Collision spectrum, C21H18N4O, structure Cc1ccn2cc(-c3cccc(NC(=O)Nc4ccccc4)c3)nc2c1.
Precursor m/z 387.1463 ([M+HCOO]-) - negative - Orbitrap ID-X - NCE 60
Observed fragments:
#Mass	RA	annotation
41.998	2	CNO-
44.998	46
92.050	100
220.087	2	C14H10N3-
222.102	52
